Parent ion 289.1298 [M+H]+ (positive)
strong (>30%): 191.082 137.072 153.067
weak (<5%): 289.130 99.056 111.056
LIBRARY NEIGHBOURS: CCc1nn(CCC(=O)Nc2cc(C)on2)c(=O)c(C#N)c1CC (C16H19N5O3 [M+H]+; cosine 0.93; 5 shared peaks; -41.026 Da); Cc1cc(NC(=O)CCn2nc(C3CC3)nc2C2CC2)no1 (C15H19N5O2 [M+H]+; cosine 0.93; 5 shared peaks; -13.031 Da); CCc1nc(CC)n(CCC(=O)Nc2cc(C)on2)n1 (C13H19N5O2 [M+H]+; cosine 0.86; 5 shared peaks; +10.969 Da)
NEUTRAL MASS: 288.1222
FORMULA: C14H16N4O3
SMILES: Cc1cc(NC(=O)CCn2nc3c(cc2=O)CCC3)no1
INSTRUMENT: Bruker timsTOF Pro 2
COLLISION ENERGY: 20 eV
CCS: 165.3
